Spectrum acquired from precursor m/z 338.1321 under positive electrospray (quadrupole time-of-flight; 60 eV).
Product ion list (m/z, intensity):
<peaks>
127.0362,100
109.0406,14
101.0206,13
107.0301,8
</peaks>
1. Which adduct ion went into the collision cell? [M+H]+
2. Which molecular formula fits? C16H17F2N3O3
3. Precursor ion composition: C16H18F2N3O3+
4. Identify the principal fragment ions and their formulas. 127.0362 C7H5F2+
5. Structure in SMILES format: COC(=O)CCN(Cc1ccc(F)c(F)c1)C(=O)c1cc(C)n[nH]1
